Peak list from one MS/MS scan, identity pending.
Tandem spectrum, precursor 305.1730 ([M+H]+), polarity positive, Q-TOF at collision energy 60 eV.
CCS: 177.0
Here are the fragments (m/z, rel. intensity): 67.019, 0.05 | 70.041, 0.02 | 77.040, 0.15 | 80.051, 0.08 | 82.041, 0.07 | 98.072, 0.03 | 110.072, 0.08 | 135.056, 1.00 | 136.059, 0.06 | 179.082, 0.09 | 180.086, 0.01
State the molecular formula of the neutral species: C14H20N6O2
Putative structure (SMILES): n1cnc(CNC(=O)c2n[nH]c3c2CC(C)OC3C)n1CC
